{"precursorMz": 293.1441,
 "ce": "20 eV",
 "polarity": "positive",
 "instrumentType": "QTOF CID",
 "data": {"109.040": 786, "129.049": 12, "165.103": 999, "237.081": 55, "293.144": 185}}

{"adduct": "[M+H]+", "neutral_losses": "C4H8 (butene) to 237.081", "formula": "C14H20N4OS", "smiles": "Cc1csc(CNC(=O)c2cnn(C(C)(C)C)c2C)n1", "name": "1-tert-butyl-5-methyl-N-[(4-methyl-1,3-thiazol-2-yl)methyl]-1H-pyrazole-4-carboxamide"}
